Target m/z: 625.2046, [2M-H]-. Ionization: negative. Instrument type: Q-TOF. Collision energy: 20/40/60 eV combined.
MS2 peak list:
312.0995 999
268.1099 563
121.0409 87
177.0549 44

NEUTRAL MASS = 313.1063
FORMULA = C16H15N3O4
FRAGMENTS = 312.0995 C16H14N3O4-, 268.1099 C15H14N3O2-, 121.0409 C6H5N2O-
GROUPS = carboxylic acid, amide, benzene ring, pyridine
SMILES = NC(=O)C(Cc1ccccc1)NC(=O)c1ccnc(C(=O)O)c1
